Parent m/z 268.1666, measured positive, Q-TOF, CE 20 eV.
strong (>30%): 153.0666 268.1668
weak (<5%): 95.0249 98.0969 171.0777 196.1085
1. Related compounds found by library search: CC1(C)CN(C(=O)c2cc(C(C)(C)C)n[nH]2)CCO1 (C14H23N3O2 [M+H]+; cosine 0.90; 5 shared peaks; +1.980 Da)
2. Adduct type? [M+H]+
3. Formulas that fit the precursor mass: C10H22FN3O4 (-0.4 ppm), C11H26NO4P (-2.3 ppm), C13H21N3O3 (+3.9 ppm), C7H22N7O2P (+7.7 ppm), C8H19F2N7O (-9.7 ppm); 11 CHNOPSFCl formulas within 10 ppm
4. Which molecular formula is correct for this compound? C13H21N3O3
5. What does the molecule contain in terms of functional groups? amide, methoxy, pyrazole
6. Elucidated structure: COCCn1ccc(C(=O)N2CCOCC(C)C2)n1
